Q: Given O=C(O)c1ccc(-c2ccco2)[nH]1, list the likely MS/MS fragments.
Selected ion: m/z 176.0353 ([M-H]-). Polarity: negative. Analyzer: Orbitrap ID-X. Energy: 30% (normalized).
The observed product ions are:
S (30-100%): 104.0500 [C7H6N-] 132.0448 [C8H6NO-] 131.0370 [C8H5NO-].
